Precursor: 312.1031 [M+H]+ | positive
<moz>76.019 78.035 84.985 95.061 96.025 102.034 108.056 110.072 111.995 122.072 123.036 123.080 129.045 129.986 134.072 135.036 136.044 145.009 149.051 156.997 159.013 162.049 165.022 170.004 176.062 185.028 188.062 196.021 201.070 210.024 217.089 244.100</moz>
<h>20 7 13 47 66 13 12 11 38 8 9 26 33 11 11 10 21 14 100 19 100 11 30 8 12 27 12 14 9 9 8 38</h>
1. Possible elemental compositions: C13H15ClFN5O (+2.9 ppm), C13H14F5NO2 (+4.4 ppm), C11H19F2N3OS2 (+6.6 ppm), C12H16F3NO5 (-7.2 ppm); 46 CHNOPSFCl formulas within 10 ppm
2. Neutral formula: C13H15ClFN5O
3. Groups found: methoxy, pyridine, aryl fluoride, aryl chloride
4. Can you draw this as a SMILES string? COCc1nc2n(n1)CC(Nc1c(F)cncc1Cl)CC2
5. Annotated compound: 3-chloro-5-fluoro-N-[2-(methoxymethyl)-5H,6H,7H,8H-[1,2,4]triazolo[1,5-a]pyridin-6-yl]pyridin-4-amine
6. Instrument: Bruker timsTOF Pro 2
7. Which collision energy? 60 eV
8. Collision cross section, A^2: 169.8
